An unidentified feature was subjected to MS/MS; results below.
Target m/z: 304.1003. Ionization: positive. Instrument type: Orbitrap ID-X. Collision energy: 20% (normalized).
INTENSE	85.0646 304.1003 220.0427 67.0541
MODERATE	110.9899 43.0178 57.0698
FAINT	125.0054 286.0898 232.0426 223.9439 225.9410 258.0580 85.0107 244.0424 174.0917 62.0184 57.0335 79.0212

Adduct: [M+H]+
Formula: C16H17NO3S
Smiles: O=C(Nc1ccc(OCC2CCCO2)cc1)c1cccs1
